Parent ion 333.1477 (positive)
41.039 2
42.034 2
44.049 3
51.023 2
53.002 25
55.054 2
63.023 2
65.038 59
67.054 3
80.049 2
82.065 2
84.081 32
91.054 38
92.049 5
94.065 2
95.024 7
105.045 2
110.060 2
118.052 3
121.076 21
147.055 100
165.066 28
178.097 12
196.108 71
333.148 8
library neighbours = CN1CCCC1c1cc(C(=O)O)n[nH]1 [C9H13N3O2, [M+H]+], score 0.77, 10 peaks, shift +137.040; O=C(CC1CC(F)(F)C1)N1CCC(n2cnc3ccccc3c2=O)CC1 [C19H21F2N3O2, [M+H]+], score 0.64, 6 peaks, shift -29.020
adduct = [M+H]+
formula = C17H21ClN4O
precursor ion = C17H22ClN4O+
smiles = CN1CCCC1c1cc(C(=O)NCCc2ccc(Cl)cc2)n[nH]1
instrument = Orbitrap ID-X, MSn scans merged into one pseudo-MS2
collision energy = merged NCE 20/30/40/60
